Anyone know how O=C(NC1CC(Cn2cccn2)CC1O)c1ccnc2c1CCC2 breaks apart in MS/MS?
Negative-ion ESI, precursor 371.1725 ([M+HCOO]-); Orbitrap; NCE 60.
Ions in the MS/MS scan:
41.998 36
44.998 23
67.030 100
83.050 7
104.050 4
116.050 4
118.066 10
132.045 3
161.071 9
255.113 2
